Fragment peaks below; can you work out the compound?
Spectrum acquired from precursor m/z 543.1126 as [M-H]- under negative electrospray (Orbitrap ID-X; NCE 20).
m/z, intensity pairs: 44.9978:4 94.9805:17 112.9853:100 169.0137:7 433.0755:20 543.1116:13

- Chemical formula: C26H24O13
- What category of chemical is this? Organooxygen compounds / Carbohydrates and carbohydrate conjugates
- Output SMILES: O=C(OCC1OC(Oc2ccc(O)cc2)C(OC(=O)c2cc(O)c(O)c(O)c2)C(O)C1O)c1ccc(O)cc1
- Compound: hyemaloside B
